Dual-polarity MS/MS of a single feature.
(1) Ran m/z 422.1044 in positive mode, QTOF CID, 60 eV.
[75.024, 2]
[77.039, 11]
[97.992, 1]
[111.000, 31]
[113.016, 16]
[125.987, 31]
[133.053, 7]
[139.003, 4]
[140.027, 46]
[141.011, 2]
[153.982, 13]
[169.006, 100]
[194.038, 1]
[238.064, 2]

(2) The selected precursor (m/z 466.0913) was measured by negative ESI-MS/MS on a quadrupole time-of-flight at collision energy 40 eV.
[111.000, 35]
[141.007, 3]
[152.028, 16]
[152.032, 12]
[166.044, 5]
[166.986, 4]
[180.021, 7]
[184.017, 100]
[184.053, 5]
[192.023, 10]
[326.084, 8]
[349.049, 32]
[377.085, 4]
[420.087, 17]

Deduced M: 421.0971 from 422.1044 as [M+H]+, 421.0931 from 466.0913 as [M+HCOO]-.
Molecular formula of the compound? C20H21Cl2N3O3. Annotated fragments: from the [M+HCOO]- precursor, 420.087 C20H20Cl2N3O3-; 349.049 C17H15Cl2N2O2-; 184.017 C8H7ClNO2-; 152.028 C8H7ClN-; 111.000 C6H4Cl-. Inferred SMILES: COc1ccc(Cl)cc1C(=O)N1CCN(C(C(N)=O)c2ccc(Cl)cc2)CC1.
